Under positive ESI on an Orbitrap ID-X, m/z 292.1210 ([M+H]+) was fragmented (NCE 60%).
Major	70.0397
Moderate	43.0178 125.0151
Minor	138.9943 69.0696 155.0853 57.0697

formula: C15H18ClN3O
fragments: 125.0151 C7H6Cl+, 70.0397 C2H4N3+
class: Cinnamyl alcohols
smiles: CC(C)(C)C(O)C(=Cc1ccc(Cl)cc1)n1cncn1
name: Uniconazole
